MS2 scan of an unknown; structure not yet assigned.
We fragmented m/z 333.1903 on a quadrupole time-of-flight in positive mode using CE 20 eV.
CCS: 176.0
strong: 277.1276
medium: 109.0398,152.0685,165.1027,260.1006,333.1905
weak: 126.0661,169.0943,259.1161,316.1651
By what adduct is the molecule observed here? [M+H]+. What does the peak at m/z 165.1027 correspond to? C9H13N2O+. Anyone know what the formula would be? C15H23F3N4O. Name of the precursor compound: 1-(1-tert-butyl-5-methyl-1H-pyrazole-3-carbonyl)-6-(trifluoromethyl)piperidin-3-amine. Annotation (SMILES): Cc1cc(C(=O)N2CC(N)CCC2C(F)(F)F)nn1C(C)(C)C.
